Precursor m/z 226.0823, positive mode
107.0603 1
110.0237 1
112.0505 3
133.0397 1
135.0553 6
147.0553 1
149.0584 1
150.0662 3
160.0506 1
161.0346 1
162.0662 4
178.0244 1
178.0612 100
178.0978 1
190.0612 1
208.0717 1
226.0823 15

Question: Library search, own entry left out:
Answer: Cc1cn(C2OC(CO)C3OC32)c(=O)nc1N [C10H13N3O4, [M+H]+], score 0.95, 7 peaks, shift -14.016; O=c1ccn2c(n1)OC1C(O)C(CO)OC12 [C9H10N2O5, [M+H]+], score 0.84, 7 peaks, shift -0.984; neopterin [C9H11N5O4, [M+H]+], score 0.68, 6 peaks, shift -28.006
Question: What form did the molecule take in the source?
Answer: [M+H]+
Question: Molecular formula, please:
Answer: C9H11N3O4
Question: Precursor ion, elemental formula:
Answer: C9H12N3O4+
Question: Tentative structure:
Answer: N=c1ccn2c(n1)OC1C(O)C(CO)OC12
Question: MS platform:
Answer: Orbitrap ID-X
Question: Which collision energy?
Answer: NCE 30%
